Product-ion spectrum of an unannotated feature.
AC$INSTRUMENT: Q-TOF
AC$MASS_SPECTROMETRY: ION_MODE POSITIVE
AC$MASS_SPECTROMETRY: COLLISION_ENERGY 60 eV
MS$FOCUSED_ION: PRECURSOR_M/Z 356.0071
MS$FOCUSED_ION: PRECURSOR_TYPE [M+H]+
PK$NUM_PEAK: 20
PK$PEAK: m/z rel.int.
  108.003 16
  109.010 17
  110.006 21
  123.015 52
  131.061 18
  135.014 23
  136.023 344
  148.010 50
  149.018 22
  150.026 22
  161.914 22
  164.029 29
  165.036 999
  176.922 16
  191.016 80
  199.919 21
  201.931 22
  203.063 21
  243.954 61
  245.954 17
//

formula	C13H14BrN3O2S
groups	amide; thiophene; pyrazole; aryl bromide
smiles	O=C(Nc1cc(-c2ccc(Br)s2)n[nH]1)C1CCOCC1
